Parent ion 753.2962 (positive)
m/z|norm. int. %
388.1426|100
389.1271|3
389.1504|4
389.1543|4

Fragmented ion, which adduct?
[2M+Na]+
Determine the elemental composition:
C21H20FN3O2
MS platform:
Bruker timsTOF Pro 2
Which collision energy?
40 eV
Collision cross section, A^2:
275.5
